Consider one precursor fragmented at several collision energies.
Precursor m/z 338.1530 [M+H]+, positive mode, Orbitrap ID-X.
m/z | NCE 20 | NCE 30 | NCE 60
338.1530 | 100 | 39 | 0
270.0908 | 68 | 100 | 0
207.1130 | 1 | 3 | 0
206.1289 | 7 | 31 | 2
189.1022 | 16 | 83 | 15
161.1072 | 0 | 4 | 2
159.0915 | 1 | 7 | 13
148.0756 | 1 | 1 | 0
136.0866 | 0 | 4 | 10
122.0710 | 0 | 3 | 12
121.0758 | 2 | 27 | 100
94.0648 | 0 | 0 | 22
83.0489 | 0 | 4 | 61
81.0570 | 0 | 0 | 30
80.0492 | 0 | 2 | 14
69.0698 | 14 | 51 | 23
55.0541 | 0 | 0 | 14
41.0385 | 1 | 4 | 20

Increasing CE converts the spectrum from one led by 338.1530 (C16H24N3O3S+) to one led by 121.0758 (C7H9N2+).
Which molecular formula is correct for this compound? C16H23N3O3S
Please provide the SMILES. C1C(C)CC1NS(=O)(=O)c1cccc(N2CC3COCC3C2)n1
